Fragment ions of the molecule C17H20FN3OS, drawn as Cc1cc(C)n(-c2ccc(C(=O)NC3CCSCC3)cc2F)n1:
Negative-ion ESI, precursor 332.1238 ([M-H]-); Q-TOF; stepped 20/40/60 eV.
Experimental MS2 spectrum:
128.051	6
153.045	7 "C10H5N2-"
153.049	2
154.054	9 "C10H6N2-"
169.077	31 "C11H9N2-"
189.084	71 "C11H10FN2-"
332.124	100 "C17H19FN3OS-"
Collision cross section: 188.5
